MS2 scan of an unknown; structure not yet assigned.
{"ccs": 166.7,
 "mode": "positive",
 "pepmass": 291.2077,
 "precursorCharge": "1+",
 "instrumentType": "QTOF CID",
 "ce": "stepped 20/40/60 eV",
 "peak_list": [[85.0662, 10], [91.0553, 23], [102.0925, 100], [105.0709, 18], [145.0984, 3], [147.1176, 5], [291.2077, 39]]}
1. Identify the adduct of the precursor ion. [M+H]+
2. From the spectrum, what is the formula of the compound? C17H26N2O2
3. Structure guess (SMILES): CC(NC(=O)NCC1CCOC1)C(C)(C)c1ccccc1
